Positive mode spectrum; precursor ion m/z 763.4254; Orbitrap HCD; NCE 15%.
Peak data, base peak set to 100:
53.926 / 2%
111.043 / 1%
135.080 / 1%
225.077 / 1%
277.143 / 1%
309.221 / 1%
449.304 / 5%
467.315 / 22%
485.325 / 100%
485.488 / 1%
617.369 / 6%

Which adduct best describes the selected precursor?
[M+H]+
From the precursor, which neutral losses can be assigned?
C6H10O4 (an anhydro-deoxyhexose) to 617.369
Determine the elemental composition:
C41H62O13
Calculate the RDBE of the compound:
11
Origin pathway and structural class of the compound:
Terpenoids; Triterpenoids
Groups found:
ketone, alcohol, glycoside, steroid-type tetracycle
Substance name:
Picfeltarraenin IA
Tentative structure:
CC(C)C1=CC(=O)C(C)(C2C(O)CC3(C)C4CC=C5C(CCC(OC6OCC(O)C(O)C6OC6OC(C)C(O)C(O)C6O)C5(C)C)C4(C)C(=O)CC23C)O1
In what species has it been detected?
Picria felterrae
